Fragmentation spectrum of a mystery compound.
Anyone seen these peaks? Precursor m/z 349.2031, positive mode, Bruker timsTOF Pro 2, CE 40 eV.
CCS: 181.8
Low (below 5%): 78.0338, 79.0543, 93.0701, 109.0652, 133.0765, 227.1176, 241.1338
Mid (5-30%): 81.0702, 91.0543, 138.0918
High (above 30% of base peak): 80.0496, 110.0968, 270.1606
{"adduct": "[M+H]+", "neutral_mass": "348.1950", "diagnostic_ions": "91.0543 = benzyl/tropylium", "formula": "C21H24N4O", "groups": "tertiary amine; benzene ring; pyrrolidine", "smiles": "c1ccc(Cc2noc(C34CCCC3CN(Cc3cc[nH]c3)C4)n2)cc1"}
